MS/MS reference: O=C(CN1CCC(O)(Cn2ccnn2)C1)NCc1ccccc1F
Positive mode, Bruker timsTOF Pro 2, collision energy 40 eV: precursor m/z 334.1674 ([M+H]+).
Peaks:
70.0664 3
82.0666 15
84.0457 7
94.0662 7
95.0738 5
96.0819 35
98.0611 10
109.0459 100
110.0612 3
112.0767 84
122.0612 3
138.0725 11
153.1034 22
163.0986 7
181.1095 43
247.1250 19
